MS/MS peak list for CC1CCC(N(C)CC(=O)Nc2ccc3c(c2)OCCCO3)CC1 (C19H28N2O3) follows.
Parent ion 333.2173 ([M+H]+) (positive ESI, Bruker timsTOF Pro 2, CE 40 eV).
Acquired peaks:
{97.1019  16% = C7H13+ | 108.0448  2% = C6H6NO+ | 140.1440  54% = C9H18N+ | 166.0870  100% = C9H12NO2+ | 178.0870  2% = C10H12NO2+ | 237.1234  2% = C12H17N2O3+}
CCS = 186.5
